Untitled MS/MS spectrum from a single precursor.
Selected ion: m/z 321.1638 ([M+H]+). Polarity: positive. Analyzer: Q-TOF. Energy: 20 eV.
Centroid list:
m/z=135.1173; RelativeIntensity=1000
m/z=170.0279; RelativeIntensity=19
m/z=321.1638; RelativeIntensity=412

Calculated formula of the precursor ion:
C17H25N2O2S+
MS2 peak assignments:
135.1173 C10H15+
Formula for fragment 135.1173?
C10H15+
Based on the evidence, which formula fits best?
C17H24N2O2S
Functional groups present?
amide, thioether
Inferred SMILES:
Cc1cc(CSCC(=O)NC23CC4CC(CC(C4)C2)C3)no1
